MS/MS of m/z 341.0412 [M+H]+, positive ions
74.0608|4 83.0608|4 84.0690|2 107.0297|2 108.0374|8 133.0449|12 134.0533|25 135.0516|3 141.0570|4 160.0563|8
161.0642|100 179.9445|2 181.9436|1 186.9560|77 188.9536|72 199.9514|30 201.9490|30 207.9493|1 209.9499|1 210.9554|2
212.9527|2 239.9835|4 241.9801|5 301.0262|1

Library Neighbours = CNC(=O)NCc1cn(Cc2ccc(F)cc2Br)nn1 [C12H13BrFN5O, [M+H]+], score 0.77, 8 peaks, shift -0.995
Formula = C13H14BrFN4O
Fragments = 186.9560 C7H5BrF+; 108.0374 C7H5F+; 74.0608 C3H8NO+
Smiles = CC(=O)N(C)Cc1cn(Cc2cc(Br)ccc2F)nn1
Instrument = Bruker timsTOF Pro 2
Collision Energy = 40 eV
Ccs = 169.5
